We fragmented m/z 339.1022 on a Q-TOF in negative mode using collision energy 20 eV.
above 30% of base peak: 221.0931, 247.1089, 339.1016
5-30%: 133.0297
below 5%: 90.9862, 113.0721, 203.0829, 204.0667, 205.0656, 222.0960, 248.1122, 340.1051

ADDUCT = [M-H]-
NEUTRAL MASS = 340.1093
FORMULA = C15H20N2O5S
SMILES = CC(NC(=O)Cc1ccccc1O)C(=O)N1CCS(=O)(=O)CC1
